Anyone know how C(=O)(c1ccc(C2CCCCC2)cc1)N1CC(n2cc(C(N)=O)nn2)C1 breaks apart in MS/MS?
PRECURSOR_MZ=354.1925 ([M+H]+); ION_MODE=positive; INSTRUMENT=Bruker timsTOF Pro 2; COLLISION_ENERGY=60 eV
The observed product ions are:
77.039 6 C6H5+
79.054 5 C6H7+
81.070 4 C6H9+
91.054 70 C7H7+
93.070 2
103.054 3 C8H7+
105.034 15 C7H5O+
105.070 16 C8H9+
115.055 10 C9H7+
117.071 26 C9H9+
129.070 7 C10H9+
131.086 15 C10H11+
144.094 3 C11H12+
159.117 7 C12H15+
187.113 100 C13H15O+
CCS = 200.6
